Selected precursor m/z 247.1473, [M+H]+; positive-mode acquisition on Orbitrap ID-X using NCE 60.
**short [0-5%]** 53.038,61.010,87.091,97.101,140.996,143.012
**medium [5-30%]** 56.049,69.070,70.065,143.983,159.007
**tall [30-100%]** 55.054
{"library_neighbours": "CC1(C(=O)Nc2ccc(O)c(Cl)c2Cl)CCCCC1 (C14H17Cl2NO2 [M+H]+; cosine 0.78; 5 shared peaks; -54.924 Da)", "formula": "C11H22N2O2S", "smiles": "C1CCCCC1CS(=O)(=O)N1CCC(N)C1", "name": "(3R)-1-cyclohexylmethanesulfonylpyrrolidin-3-amine"}
